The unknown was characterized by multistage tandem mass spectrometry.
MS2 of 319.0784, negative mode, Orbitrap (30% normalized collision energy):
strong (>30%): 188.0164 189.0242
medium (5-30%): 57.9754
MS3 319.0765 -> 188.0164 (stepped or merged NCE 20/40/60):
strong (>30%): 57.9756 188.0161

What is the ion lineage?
C16H11N6S- -(C8H7N2)-> C8H4N4S-
1. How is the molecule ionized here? [M-H]-
2. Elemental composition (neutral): C16H12N6S
3. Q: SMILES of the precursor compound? c1ccc2[nH]c(CSc3n[nH]c4nc5ccccc5n34)nc2c1
